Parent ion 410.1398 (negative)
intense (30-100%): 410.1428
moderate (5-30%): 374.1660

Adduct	[M+Cl]-
Neutral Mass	375.1707
Formula	C18H22FN5O3
Smiles	COCC(=O)N1CCN(C(=O)NCc2ccc(-n3ccnc3)c(F)c2)CC1
Instrument	Orbitrap ID-X
Collision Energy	NCE 15/20/60 merged
